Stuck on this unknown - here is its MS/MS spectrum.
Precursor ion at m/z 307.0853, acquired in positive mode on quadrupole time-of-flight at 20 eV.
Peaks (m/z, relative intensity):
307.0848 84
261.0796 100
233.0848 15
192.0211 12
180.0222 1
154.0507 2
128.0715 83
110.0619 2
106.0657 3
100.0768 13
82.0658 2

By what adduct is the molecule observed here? [M+H]+. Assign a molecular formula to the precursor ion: C15H16ClN2O3+. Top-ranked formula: C15H15ClN2O3. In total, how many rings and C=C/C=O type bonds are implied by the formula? 9. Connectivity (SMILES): O=C(O)C1CCCN1Cc1cc(-c2ccc(Cl)cc2)no1.
